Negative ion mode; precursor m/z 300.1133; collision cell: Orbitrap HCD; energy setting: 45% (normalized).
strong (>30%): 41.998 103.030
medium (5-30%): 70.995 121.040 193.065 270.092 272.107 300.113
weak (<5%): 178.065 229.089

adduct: [M-H]-
formula: C19H15N3O
fragments: 121.040 C6H5N2O-, 103.030 C6H3N2-, 41.998 CNO-
diagnostic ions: 41.998 = cyanate
smiles: c12cccc3c1c(ccc2C=NNC(=O)c1cccnc1)CC3
